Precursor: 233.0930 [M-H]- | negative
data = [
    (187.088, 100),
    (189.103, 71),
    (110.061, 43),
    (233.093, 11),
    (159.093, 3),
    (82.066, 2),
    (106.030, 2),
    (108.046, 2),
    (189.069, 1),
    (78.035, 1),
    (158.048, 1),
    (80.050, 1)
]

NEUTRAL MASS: 234.1004
CANDIDATE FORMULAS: C12H14N2O3 (-0.7 ppm), C7H15ClN6O (+2.9 ppm), C6H15N6O2P (+3.7 ppm), C7H14F4N2O2 (+4.9 ppm); 5 CHNOPSFCl formulas within 5 ppm
FORMULA: C12H14N2O3
NEUTRAL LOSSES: CO2 (carbon dioxide) to 189.103, CH2O2 (formic acid (or H2O + CO)) to 187.088
SMILES: O=C(O)C1CCCCN1C(=O)c1cccnc1
INSTRUMENT: Orbitrap ID-X
COLLISION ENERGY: NCE 30
